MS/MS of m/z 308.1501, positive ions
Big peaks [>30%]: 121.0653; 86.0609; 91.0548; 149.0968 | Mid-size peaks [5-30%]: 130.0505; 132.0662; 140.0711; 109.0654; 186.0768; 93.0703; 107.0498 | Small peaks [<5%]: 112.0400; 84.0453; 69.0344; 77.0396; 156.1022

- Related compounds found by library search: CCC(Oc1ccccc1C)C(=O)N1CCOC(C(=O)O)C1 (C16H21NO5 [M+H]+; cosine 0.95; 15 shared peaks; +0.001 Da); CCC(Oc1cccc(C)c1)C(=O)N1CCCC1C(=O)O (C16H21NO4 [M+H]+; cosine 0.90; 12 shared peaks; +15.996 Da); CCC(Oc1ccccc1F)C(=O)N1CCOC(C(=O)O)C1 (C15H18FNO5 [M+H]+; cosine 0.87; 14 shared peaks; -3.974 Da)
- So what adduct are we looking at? [M+H]+
- What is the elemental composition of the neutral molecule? C16H21NO5
- What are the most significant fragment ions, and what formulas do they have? 149.0968 C10H13O+, 130.0505 C5H8NO3+, 121.0653 C8H9O+, 91.0548 C7H7+, 86.0609 C4H8NO+
- Which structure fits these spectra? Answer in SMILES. c1ccc(OC(CC)C(=O)N2CCOC(C(=O)O)C2)cc1C
- MS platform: Bruker timsTOF Pro 2
- Collision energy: 40 eV
- Collision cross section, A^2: 171.0
